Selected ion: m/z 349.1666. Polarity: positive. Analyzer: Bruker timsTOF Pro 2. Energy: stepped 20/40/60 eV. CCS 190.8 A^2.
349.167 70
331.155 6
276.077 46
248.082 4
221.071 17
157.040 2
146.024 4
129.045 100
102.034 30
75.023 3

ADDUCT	[M+H]+
CANDIDATE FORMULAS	C20H20N4O2 (+2.0 ppm), C14H22F2N4O4 (-4.6 ppm), C11H23F3N4O5 (-7.8 ppm); 63 CHNOPSFCl formulas within 10 ppm
FORMULA	C20H20N4O2
FRAGMENTS	331.155 C20H19N4O+, 276.077 C16H10N3O2+, 146.024 C8H4NO2+, 129.045 C8H5N2+, 102.034 C7H4N+
RDBE	13
GROUPS	amide, benzene ring
SMILES	CCN(CC)C(=O)c1cccc(NC(=O)c2cnc3ccccc3n2)c1
